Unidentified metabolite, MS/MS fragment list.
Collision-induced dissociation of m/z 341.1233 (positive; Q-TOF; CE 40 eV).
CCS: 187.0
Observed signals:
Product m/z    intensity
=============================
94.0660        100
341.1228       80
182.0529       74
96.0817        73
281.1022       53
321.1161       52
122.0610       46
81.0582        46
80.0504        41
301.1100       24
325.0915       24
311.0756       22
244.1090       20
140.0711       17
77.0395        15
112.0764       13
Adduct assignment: [M+H]+. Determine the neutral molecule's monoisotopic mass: 340.1147. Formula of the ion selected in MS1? C15H16F3N4O2+. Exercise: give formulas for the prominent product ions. 325.0915 C14H12F3N4O2+; 321.1161 C15H15F2N4O2+; 311.0756 C13H10F3N4O2+; 301.1100 C15H14FN4O2+; 281.1022 C15H13N4O2+. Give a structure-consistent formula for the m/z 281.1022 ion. C15H13N4O2+. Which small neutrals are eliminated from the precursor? FH (hydrogen fluoride) to 321.1161. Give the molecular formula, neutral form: C15H15F3N4O2. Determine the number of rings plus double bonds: 9. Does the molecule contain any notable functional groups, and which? carboxylic acid; pyrazole; pyrimidine; trifluoromethyl. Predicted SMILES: CC(C)c1nc(C=Cc2cc(C(F)(F)F)nn2C)ncc1C(=O)O. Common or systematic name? 2-{2-[1-methyl-3-(trifluoromethyl)-1H-pyrazol-5-yl]ethenyl}-4-(propan-2-yl)pyrimidine-5-carboxylic acid.
